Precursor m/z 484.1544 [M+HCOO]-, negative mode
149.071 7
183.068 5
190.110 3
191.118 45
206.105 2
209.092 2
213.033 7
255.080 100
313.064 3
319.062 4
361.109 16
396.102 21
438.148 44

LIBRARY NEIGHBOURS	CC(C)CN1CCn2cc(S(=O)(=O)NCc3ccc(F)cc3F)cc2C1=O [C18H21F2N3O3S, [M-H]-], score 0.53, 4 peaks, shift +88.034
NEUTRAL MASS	439.1566
FORMULA	C23H25N3O4S
RDBE	13
SMILES	CC(C)N1CCCn2cc(S(=O)(=O)Nc3ccc(Oc4ccccc4)cc3)cc2C1=O
NAME	1-OXO-N-(4-PHENOXYPHENYL)-2-(PROPAN-2-YL)-1H,2H,3H,4H,5H-PYRROLO[1,2-A][1,4]DIAZEPINE-8-SULFONAMIDE
INSTRUMENT	Orbitrap ID-X
COLLISION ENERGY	60% (normalized)
